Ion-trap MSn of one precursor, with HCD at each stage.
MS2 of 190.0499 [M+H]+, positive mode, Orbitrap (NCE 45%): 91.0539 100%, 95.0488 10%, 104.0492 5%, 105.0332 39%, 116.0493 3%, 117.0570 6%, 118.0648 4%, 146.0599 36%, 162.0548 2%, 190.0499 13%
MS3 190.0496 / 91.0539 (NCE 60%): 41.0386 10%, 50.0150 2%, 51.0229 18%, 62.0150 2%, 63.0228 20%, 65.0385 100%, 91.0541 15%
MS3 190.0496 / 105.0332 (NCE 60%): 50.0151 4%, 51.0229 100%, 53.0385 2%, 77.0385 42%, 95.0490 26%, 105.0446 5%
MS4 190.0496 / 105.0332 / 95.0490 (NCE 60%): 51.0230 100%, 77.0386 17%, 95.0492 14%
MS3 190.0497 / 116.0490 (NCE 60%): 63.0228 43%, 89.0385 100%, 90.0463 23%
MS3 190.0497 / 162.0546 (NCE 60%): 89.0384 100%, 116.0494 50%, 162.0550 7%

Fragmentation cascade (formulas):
C10H8NO3+, minus C2H2O3 gives C8H6N+
C10H8NO3+, minus CO gives C9H8NO2+
1. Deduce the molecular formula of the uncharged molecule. C10H7NO3
2. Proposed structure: O=C(O)c1cnc(-c2ccccc2)o1
